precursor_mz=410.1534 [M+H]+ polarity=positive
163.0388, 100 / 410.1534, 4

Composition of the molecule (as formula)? C22H23N3O3S. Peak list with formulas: 163.0388 C9H7O3+. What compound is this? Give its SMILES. Cc1cc(C)c2sc(N3CCN(C(=O)c4ccc5c(c4)OCCO5)CC3)nc2c1. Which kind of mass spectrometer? Orbitrap ID-X. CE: NCE 30%.
